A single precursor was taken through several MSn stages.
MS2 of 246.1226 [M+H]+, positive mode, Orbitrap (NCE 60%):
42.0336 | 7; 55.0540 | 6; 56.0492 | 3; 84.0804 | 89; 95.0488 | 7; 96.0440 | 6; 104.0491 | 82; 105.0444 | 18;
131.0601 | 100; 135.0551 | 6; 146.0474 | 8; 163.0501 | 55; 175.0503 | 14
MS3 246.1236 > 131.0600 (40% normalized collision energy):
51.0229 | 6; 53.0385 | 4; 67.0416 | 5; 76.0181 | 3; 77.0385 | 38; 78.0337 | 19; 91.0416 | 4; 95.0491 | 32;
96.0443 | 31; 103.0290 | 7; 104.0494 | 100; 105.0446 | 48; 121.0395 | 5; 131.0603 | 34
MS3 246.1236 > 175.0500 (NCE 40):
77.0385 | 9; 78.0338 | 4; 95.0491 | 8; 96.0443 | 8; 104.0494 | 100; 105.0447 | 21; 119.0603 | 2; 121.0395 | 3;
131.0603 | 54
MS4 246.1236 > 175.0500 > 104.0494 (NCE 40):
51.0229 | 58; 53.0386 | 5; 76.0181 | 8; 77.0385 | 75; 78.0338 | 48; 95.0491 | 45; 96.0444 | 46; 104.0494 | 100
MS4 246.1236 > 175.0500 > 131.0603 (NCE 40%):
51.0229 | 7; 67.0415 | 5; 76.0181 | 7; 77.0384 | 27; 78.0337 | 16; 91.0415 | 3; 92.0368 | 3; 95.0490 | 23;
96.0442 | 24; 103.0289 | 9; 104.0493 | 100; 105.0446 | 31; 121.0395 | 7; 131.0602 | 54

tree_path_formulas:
C13H16N3O2+ -(C5H9NO2)-> C8H7N2+
C13H16N3O2+ -(C4H9N)-> C9H7N2O2+ -(CO2)-> C8H7N2+
Question: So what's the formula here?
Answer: C13H15N3O2
Question: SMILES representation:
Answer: O=C(O)c1cccn2cc(CN3CCCC3)nc12
